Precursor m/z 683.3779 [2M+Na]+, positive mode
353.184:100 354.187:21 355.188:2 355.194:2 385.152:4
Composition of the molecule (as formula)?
C19H26N2O3
Major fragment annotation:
353.184 C19H26N2NaO3+
Instrument:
Bruker timsTOF Pro 2
Which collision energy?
20/40/60 eV combined
CCS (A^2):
263.7
